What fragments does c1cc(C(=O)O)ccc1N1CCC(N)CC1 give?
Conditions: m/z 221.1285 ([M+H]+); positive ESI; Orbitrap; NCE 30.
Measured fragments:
<peaks>
  55.054 : 0.16 [C4H7+]
  148.040 : 0.02 [C8H6NO2+]
  150.055 : 0.06 [C8H8NO2+]
  160.112 : 0.05 [C11H14N+]
  176.071 : 0.09 [C10H10NO2+]
  204.102 : 1.00 [C12H14NO2+]
</peaks>
